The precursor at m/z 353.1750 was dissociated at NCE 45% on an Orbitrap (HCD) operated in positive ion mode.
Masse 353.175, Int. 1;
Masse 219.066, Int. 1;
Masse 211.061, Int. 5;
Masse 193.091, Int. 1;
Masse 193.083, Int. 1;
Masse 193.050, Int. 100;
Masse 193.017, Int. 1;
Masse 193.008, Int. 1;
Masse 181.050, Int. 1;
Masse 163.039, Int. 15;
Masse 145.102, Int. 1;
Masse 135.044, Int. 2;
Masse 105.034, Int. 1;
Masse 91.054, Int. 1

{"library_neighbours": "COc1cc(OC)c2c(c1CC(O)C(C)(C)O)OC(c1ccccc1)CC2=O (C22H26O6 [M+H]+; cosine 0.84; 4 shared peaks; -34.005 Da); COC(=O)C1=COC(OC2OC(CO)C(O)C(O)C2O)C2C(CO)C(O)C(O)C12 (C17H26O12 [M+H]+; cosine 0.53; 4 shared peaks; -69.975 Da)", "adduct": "[M+H]+", "formula": "C22H24O4", "class": "Phenylpropanoids and polyketides > Flavonoids > Flavans", "np_class": "Shikimates and Phenylpropanoids / Flavonoids / Flavanones", "smiles": "c1ccc(C2CC(=O)c3c(OC)cc(OC)c(CC=C(C)C)c3O2)cc1", "name": "candidone", "reported_from": "Tephrosia candida, Pongamia pinnata, Tephrosia quercetorum and others"}
